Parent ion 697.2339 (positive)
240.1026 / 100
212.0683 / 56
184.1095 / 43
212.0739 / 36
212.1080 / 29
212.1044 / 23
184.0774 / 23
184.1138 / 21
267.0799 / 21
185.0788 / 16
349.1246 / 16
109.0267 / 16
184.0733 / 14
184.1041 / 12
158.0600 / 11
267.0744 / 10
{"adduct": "[2M+H]+", "neutral_mass": "348.1144", "formula": "C17H20N2O4S", "fragments": "240.1026 C15H14NO2+; 212.1080 C14H14NO+; 212.0739 C10H14NO2S+", "smiles": "Cc1ccoc1C(=O)N1CCCc2ccc(S(=O)(=O)N(C)C)cc21", "instrument": "Bruker timsTOF Pro 2", "collision_energy": "60 eV", "ccs": "249.2"}
